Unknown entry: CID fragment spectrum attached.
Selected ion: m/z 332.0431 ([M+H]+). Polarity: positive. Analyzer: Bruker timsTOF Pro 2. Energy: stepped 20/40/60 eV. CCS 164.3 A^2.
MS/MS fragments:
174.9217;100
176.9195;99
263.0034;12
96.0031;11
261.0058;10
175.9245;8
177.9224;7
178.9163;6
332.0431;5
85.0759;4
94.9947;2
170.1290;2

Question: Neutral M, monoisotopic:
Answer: 331.0354
Question: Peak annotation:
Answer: 261.0058 C9H14BrN2S+; 174.9217 C5H4BrS+; 96.0031 C5H4S+; 85.0759 C4H9N2+
Question: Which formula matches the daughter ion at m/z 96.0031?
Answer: C5H4S+
Question: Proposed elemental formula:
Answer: C12H18BrN3OS
Question: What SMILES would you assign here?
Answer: CCNC(=O)N1CCC(NCc2sccc2Br)C1
